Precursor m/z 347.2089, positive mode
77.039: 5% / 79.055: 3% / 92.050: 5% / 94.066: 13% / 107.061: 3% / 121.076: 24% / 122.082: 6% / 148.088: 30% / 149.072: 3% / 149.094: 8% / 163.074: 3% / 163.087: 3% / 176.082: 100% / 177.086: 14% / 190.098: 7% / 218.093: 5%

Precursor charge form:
[M+H]+
Formula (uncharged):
C18H26N4O3
From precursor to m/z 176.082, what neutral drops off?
C9H17NO2
Substructure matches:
amide; pyrazole; pyrimidine
Inferred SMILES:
CC1CC(NC(=O)CCc2c(C)nc3cc(O)nn3c2C)CC(C)O1
Which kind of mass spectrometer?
Bruker timsTOF Pro 2
Which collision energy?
60 eV
Collision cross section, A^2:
191.9
